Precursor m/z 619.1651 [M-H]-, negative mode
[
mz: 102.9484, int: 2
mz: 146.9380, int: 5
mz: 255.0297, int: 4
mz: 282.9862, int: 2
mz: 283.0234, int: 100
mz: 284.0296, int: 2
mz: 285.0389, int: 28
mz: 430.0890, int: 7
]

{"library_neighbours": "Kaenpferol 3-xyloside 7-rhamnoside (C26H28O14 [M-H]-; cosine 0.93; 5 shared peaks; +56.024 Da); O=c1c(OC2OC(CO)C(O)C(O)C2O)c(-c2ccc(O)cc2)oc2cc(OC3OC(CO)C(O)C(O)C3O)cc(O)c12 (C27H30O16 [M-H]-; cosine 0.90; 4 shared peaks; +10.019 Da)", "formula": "C29H32O15", "rdbe": "14", "np_class": "Shikimates and Phenylpropanoids; Flavonoids", "groups": "ester, phenol, alcohol, glycoside, benzene ring", "smiles": "CC(=O)OC1C(O)C(C)OC(Oc2c(-c3ccc(O)cc3)oc3cc(OC4OC(C)C(O)C(O)C4O)cc(O)c3c2=O)C1O", "reported_from": "Psacalium megaphyllum", "instrument": "Orbitrap ID-X", "collision_energy": "NCE 45%"}
